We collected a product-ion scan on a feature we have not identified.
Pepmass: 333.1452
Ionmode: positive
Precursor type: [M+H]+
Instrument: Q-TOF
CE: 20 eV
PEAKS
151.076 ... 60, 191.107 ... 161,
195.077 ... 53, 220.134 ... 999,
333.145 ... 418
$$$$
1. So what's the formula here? C17H20N2O5
2. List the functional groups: carboxylic acid, methoxy, tertiary amine, benzene ring, pyrrolidine
3. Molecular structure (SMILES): COc1ccc(OC)c(C2CCCN2Cc2nc(C(=O)O)co2)c1
